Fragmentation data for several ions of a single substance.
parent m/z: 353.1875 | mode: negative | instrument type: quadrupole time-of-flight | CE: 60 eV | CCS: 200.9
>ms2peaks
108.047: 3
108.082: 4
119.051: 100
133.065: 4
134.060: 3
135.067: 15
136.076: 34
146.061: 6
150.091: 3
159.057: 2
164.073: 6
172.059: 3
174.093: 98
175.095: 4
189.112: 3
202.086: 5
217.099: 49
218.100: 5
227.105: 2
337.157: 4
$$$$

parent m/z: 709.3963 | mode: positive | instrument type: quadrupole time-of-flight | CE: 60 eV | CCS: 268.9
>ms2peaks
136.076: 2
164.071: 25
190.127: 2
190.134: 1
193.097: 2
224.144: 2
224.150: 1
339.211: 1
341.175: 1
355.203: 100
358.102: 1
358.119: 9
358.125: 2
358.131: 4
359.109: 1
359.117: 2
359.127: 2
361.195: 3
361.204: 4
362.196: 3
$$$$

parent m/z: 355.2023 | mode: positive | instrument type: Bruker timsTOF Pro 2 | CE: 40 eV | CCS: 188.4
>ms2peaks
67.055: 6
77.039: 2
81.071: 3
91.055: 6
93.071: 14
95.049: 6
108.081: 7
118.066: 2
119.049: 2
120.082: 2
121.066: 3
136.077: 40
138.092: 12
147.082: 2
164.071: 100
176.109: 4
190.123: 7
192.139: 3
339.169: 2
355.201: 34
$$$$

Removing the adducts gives 354.1948 from 353.1875 as [M-H]-; 354.1945 from 709.3963 as [2M+H]+; 354.1950 from 355.2023 as [M+H]+.
{"formula": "C21H26N2O3", "fragments": "from the [2M+H]+ precursor, 355.203 C21H27N2O3+, 164.071 C9H10NO2+", "smiles": "COc1cccc(C2CCN(C(=O)c3cc(O)nc(C(C)C)c3)CC2)c1"}
